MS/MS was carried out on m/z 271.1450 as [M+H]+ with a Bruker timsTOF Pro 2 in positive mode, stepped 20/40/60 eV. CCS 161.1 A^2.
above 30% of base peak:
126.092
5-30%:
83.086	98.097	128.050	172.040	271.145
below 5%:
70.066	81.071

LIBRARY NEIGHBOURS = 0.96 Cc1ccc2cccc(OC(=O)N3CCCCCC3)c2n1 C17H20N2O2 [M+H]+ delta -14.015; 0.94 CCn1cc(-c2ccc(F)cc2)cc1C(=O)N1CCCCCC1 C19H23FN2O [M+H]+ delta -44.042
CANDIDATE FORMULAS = C14H23O3P (-2.8 ppm), C16H18N2O2 (+3.3 ppm), C12H24ClFO3 (-7.7 ppm); 19 CHNOPSFCl formulas within 10 ppm
FORMULA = C16H18N2O2
SMILES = O=C(Oc1cccc2cccnc12)N1CCCCCC1
NAME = quinolin-8-yl azepane-1-carboxylate
